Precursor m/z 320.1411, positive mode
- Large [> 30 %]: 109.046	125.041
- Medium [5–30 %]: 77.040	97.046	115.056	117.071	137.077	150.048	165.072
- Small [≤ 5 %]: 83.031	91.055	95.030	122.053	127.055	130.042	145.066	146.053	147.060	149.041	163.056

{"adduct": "[M+H]+", "candidate_formulas": "C16H18FN3O3 (+1.9 ppm), C13H25ClF3NS (-3.2 ppm), C14H23FNO4P (-3.3 ppm), C10H19FN7O2P (+5.1 ppm); 43 CHNOPSFCl formulas within 10 ppm", "formula": "C16H18FN3O3", "rdbe": "9", "smiles": "Cc1noc(CCC(=O)NC2CCCOc3cc(F)ccc32)n1", "instrument": "Bruker timsTOF Pro 2", "collision_energy": "60 eV", "ccs": "177.8"}
